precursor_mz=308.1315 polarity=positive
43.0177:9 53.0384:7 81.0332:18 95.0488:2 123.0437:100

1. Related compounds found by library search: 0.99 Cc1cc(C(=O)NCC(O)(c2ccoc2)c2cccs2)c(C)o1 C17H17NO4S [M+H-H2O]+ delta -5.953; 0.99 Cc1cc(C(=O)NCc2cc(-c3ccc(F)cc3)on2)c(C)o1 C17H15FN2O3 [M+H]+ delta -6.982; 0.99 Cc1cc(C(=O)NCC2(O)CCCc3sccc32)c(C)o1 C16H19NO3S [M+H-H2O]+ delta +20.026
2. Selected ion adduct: [M+H]+
3. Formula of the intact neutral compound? C16H21NO3S
4. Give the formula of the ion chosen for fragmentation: C16H22NO3S+
5. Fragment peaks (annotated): 123.0437 C7H7O2+, 81.0332 C5H5O+, 53.0384 C4H5+, 43.0177 C2H3O+
6. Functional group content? amide, alcohol, furan, thiophene
7. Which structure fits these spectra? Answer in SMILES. Cc1cc(C(=O)NCCC(CCO)c2cccs2)c(C)o1
8. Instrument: Orbitrap ID-X
9. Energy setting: 60% (normalized)
